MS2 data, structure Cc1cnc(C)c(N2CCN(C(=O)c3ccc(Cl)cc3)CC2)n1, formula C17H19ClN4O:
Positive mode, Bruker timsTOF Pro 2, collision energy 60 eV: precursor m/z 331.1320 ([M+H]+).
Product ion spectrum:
74.015(5) = C6H2+; 75.023(10) = C6H3+; 80.050(4) = C5H6N+; 82.065(3) = C5H8N+; 95.061(6) = C5H7N2+; 107.061(4) = C6H7N2+; 108.069(5) = C6H8N2+; 109.077(26) = C6H9N2+; 111.000(100) = C6H4Cl+; 121.076(3) = C7H9N2+; 122.072(3) = C6H8N3+; 123.092(5); 134.072(6) = C7H8N3+; 136.088(9) = C7H10N3+; 138.995(79) = C7H4ClO+; 148.087(9) = C8H10N3+; 150.102(5) = C8H12N3+; 208.053(4) = C11H11ClNO+
Ion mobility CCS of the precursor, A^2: 176.6
